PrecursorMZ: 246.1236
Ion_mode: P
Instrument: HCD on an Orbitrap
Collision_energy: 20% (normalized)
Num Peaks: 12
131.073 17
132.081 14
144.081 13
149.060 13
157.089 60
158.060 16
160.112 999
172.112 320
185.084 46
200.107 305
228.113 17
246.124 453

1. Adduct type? [M+H]+
2. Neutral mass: 245.1164
3. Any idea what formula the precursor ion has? C13H16N3O2+
4. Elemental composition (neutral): C13H15N3O2
5. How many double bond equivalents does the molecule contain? 8
6. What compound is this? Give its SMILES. Cc1ccc(-n2nnc(C(=O)O)c2C(C)C)cc1
